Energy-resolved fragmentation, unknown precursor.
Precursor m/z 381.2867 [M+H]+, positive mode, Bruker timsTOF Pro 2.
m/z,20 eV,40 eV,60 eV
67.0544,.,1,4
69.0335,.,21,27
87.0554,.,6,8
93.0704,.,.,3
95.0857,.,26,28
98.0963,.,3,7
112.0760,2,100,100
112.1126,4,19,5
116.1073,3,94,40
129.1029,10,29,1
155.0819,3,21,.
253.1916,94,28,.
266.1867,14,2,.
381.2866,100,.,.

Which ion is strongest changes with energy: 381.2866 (C20H37N4O3+) at the low end, 112.0760 (C6H10NO+) at the high end.
- Note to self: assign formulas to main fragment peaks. 266.1867 C14H24N3O2+, 253.1916 C14H25N2O2+, 155.0819 C7H11N2O2+, 129.1029 C6H13N2O+, 116.1073 C6H14NO+, 112.1126 C7H14N+, 112.0760 C6H10NO+, 95.0857 C7H11+
- Molecular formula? C20H36N4O3
- Proposed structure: CC1(C)CN(C2(CNC(=O)NCCNC(=O)C3CC3)CCCCC2)CCO1
